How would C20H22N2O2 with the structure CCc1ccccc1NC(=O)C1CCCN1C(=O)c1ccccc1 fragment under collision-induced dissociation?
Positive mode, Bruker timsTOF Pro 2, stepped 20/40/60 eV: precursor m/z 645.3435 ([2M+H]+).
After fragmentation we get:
**above 30% of base peak** 105.0338, 174.0916, 202.0868
**5-30%** 323.1756
